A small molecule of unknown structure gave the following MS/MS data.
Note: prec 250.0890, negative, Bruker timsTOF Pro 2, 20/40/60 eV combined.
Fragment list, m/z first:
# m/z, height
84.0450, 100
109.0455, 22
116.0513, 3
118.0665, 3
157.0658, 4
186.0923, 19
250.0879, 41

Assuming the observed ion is [M-H]-, M is 250.0890 + 1.0073 = 251.0963 Da.
17 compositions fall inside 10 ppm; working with C13H14FNO3 (+2.0 ppm; RDBE 7).
Candidate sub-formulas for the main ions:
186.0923 C12H12NO-, loss of CHFO2
118.0665 C8H8N-, loss of C5H5FO3
109.0455 C7H6F-, loss of C6H7NO3
84.0450 C4H6NO-, loss of C9H7FO2
Fragments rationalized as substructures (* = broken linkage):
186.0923 *c1ccccc1CCNC(=O)C1(*)CC1
118.0665 *NCCc1ccccc1*
109.0455 *Cc1ccccc1F
84.0450 *NC(=O)C1(*)CC1
What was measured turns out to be O=C(O)C1(C(=O)NCCc2ccccc2F)CC1, i.e. C13H14FNO3.
